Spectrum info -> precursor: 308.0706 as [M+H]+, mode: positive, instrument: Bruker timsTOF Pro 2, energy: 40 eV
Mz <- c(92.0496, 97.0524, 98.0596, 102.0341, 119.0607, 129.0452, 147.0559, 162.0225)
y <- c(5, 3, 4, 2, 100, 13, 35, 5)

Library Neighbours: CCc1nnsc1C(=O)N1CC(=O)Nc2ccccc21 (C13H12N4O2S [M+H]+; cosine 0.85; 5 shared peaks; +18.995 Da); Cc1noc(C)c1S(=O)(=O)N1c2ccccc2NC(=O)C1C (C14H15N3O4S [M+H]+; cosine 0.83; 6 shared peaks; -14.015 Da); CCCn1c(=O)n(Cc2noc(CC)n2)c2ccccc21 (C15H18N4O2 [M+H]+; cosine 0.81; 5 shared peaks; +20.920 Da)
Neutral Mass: 307.0627
Candidate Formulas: C9H16ClF2NO6 (-0.3 ppm), C13H13N3O4S (+2.1 ppm), C16H10ClN5 (+2.8 ppm), C14H14FN3S2 (+6.5 ppm), C7H13ClF3N5O3 (-8.4 ppm); 61 CHNOPSFCl formulas within 10 ppm
Formula: C13H13N3O4S
Fragments: 162.0225 C5H8NO3S+; 147.0559 C8H7N2O+; 129.0452 C8H5N2+; 119.0607 C7H7N2+; 98.0596 C5H8NO+; 92.0496 C6H6N+
Smiles: Cc1noc(C)c1S(=O)(=O)N1CC(=O)Nc2ccccc21
